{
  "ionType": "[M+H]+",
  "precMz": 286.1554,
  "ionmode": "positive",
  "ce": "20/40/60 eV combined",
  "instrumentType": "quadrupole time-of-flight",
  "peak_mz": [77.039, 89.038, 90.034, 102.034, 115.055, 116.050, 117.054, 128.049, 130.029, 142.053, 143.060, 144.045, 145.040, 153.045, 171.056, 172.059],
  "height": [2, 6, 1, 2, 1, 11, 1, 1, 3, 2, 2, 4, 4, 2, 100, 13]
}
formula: C16H19N3O2
groups: amide; benzene ring; pyrazole
smiles: O=C(NCCC1CCCO1)c1ccccc1-n1cccn1
